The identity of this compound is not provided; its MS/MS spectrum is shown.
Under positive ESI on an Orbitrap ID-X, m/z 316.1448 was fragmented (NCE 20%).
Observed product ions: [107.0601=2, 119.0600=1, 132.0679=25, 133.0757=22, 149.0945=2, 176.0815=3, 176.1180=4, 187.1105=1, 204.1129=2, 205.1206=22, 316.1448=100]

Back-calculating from [M+H]+, 316.1448 - 1.0073 yields a neutral mass of 315.1375 Da.
Of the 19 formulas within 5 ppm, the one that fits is C17H18FN3O2 (-2.5 ppm, RDBE 10).
Going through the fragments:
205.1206 C11H15N3O+, loss of C6H4FO
176.1180 C10H14N3+, loss of C7H5FO2
133.0757 C8H9N2+, loss of C9H10FNO2
132.0679 C8H8N2+, loss of C9H11FNO2
Cleavage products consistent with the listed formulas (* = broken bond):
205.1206 *C(C)C(=O)NC1CN(c2ccccn2)C1
133.0757 *C1CN(c2ccccn2)C1
132.0679 *C1CN(c2ccccn2)C1
It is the C17H18FN3O2 compound drawn as CC(Oc1ccccc1F)C(=O)NC1CN(c2ccccn2)C1.
